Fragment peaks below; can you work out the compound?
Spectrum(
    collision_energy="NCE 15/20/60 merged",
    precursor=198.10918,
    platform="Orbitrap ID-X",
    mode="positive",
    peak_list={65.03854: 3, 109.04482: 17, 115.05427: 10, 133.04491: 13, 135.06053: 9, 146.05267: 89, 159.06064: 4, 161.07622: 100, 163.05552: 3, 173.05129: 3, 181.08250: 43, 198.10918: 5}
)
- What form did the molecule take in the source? [M+H]+
- What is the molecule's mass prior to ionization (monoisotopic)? 197.1016
- Precursor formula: C11H14F2N+
- Main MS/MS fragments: 181.08250 C11H11F2+; 161.07622 C11H10F+; 146.05267 C10H7F+; 109.04482 C7H6F+
- m/z 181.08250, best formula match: C11H11F2+
- Neutral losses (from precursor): H3N (ammonia) to 181.08250
- What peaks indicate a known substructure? 109.04482 = fluorobenzyl
- Empirical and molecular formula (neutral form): C11H13F2N
- Double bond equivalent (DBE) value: 5
- Which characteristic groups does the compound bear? primary amine, benzene ring, aryl fluoride
- Which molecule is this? Mofegiline
- Please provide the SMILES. FC=C(CN)CCc1ccc(F)cc1
